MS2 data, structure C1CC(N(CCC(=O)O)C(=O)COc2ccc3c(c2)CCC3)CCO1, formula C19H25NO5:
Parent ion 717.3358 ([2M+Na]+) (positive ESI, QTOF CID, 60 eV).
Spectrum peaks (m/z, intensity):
178.084=48 "C8H13NNaO2+",194.079=4 "C8H13NNaO3+",196.095=5 "C8H15NNaO3+",215.069=54,370.163=100 "C19H25NNaO5+"
CCS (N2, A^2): 267.0
